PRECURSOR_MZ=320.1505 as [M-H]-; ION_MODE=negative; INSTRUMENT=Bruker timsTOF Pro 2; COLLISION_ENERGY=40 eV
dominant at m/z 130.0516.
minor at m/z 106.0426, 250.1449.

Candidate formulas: C17H23NO5 (+0.5 ppm), C10H23N7O3S (-1.7 ppm), C12H24ClN5O3 (+3.1 ppm); 26 CHNOPSFCl formulas within 10 ppm. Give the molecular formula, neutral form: C17H23NO5. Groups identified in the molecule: carboxylic acid, amide, methoxy, benzene ring, morpholine. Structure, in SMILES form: COc1ccccc1CC(C)CC(=O)N1CCOC(C(=O)O)C1.
